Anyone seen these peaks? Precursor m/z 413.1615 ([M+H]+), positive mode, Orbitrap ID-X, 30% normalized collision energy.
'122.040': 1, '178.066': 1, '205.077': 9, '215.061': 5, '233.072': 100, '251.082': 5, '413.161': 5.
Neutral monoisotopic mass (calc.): 412.1547
Formulas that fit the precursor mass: C17H26ClN6O2P (-0.3 ppm), C21H21FN4O4 (-1.1 ppm), C15H29ClN4O5S (-1.2 ppm), C15H26ClF5N2O3 (-2.4 ppm), C16H25ClN8OS (-4.4 ppm); 83 CHNOPSFCl formulas within 5 ppm
Which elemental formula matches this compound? C21H21FN4O4
Key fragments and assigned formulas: 233.072 C12H10FN2O2+, 215.061 C12H8FN2O+, 205.077 C11H10FN2O+
Groups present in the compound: amide, benzene ring, piperazine, furan, pyrazole, aryl fluoride
SMILES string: O(CC)c1cn(-c2ccc(F)cc2)nc1C(=O)N1CCN(C(=O)c2ccco2)CC1
